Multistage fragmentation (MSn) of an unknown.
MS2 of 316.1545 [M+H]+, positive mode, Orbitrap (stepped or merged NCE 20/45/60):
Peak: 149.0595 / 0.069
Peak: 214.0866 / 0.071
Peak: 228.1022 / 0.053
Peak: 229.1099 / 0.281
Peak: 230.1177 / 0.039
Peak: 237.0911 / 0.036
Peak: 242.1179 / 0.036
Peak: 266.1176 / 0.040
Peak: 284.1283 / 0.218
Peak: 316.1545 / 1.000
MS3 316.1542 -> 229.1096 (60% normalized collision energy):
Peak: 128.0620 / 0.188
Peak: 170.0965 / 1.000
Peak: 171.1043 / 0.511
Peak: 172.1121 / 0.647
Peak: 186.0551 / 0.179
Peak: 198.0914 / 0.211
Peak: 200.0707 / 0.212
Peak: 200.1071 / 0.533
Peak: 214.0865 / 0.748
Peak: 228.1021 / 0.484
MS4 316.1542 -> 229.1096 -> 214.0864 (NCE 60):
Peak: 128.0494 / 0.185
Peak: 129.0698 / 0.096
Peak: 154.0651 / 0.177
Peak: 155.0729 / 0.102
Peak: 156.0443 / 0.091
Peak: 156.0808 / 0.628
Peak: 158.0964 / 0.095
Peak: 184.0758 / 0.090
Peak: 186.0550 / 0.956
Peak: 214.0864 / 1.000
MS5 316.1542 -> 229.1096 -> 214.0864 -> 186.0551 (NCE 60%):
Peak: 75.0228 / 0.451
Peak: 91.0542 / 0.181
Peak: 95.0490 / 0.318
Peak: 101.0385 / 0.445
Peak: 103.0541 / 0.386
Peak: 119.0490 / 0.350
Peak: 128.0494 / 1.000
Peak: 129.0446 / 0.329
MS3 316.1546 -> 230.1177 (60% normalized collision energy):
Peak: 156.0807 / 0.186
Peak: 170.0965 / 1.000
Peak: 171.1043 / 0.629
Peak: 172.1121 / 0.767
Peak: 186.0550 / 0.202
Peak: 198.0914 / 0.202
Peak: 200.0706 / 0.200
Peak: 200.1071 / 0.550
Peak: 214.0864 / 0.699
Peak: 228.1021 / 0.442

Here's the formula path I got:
C18H22NO4+ -(C4H7O2)-> C14H15NO2+ -(CH3)-> C13H12NO2+ -(C2H4)-> C11H8NO2+
C18H22NO4+ -(C4H6O2)-> C14H16NO2+
- Elemental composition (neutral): C18H21NO4
- Which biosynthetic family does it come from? Alkaloids / Tyrosine alkaloids
- SMILES: COC1=CC23CCCN2CCc2cc4c(cc2C3C1O)OCO4
- Compound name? Cephalotaxine
- Most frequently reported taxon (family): Taxaceae
